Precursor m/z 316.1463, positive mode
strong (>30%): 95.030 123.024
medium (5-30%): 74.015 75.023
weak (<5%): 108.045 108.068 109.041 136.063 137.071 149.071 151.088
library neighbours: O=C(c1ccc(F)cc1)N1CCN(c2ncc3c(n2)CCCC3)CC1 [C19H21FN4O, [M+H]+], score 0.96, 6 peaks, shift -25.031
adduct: [M+H]+
formula: C17H18FN3O2
smiles: COc1ccc(N2CCN(C(=O)c3ccccc3F)CC2)nc1
instrument: Bruker timsTOF Pro 2
collision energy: 60 eV
ccs: 168.8
